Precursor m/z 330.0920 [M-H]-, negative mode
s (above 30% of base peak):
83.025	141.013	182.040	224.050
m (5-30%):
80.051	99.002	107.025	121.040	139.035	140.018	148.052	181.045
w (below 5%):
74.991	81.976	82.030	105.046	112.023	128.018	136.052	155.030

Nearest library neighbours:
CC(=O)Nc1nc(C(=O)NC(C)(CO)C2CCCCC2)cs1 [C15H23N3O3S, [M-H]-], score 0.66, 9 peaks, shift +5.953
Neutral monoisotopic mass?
331.0991
Write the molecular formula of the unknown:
C16H17N3O3S
How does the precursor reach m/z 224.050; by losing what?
C7H6O
Deduced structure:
CC(=O)Nc1nc(C(=O)N2Cc3ccccc3OCC2C)cs1
Library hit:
N-[4-(3-methyl-2,3,4,5-tetrahydro-1,4-benzoxazepine-4-carbonyl)-1,3-thiazol-2-yl]acetamide
Instrument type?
Bruker timsTOF Pro 2
Collision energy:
40 eV
Collision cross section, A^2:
179.0
